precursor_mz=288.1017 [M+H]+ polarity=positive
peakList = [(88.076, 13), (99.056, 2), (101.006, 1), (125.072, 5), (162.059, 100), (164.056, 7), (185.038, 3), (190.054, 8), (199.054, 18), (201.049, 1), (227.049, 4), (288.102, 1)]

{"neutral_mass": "287.0940", "formula": "C11H17N3O4S", "fragments": "227.049 C9H11N2O3S+, 199.054 C8H11N2O2S+, 190.054 C7H12NO3S+, 162.059 C6H12NO2S+, 125.072 C6H9N2O+", "rdbe": "5", "smiles": "N(C(=O)C(C)SCC(=O)N(C)OC)c1cc(C)on1", "instrument": "Bruker timsTOF Pro 2", "collision_energy": "20 eV", "ccs": "161.1"}
